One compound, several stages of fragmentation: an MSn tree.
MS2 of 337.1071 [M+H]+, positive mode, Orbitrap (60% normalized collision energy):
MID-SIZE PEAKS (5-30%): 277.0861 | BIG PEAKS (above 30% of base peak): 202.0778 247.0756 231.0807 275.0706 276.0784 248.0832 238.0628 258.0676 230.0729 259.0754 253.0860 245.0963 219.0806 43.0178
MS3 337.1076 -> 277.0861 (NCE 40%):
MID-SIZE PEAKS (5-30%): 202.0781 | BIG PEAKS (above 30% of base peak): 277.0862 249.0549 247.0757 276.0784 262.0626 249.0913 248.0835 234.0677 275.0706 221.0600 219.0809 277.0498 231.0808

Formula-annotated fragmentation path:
C20H17O5+ -(C2H4O2)-> C18H13O3+
formula: C20H16O5
smiles: COc1cccc2c1C(=O)c1ccc3c(c1C2=O)C(=O)CC(C)(O)C3
name: 8-O-methyltetrangomycin
main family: Streptomycetaceae
